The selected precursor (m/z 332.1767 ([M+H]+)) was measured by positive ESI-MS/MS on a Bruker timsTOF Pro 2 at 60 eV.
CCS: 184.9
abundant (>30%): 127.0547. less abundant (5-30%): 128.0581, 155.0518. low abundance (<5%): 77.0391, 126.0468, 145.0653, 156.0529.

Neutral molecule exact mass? 331.1685
Suggest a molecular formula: C21H21N3O
Formula, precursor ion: C21H22N3O+
Moieties: amide, benzene ring, pyridine, piperidine
Translate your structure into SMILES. O=C(c1cccc2ccccc12)N1CCC(Nc2cccnc2)CC1
